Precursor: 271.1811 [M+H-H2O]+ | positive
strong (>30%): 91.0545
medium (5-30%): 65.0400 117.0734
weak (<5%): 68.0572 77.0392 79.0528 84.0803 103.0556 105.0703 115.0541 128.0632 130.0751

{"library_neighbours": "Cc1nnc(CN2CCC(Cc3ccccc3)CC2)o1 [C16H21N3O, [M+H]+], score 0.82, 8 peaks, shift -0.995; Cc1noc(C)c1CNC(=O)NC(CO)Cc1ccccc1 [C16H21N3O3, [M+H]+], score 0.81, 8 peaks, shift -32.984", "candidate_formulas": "C10H24N8S (-0.3 ppm), C17H24N2O2 (+2.1 ppm), C7H22F2N8O2 (+3.5 ppm), C12H25ClN6 (+5.1 ppm); 10 CHNOPSFCl formulas within 10 ppm", "formula": "C17H24N2O2", "groups": "alcohol; urea; benzene ring", "smiles": "O=C(NCC1(O)CCC1)NC(Cc1ccccc1)C1CC1", "instrument": "Bruker timsTOF Pro 2", "collision_energy": "60 eV", "ccs": "162.2"}
